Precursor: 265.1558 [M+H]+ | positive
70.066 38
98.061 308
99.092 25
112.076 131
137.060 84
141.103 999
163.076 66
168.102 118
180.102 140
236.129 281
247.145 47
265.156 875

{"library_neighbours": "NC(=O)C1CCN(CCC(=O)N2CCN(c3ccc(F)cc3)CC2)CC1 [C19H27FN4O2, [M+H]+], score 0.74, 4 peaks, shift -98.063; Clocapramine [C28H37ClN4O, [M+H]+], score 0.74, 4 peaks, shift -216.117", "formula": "C14H20N2O3", "fragments": "236.129 C13H18NO3+, 141.103 C7H13N2O+, 98.061 C5H8NO+", "rdbe": "6", "smiles": "c1(OCCNC(=O)C2CCNC2)cccc(OC)c1", "instrument": "Bruker timsTOF Pro 2", "collision_energy": "20 eV", "ccs": "164.2"}
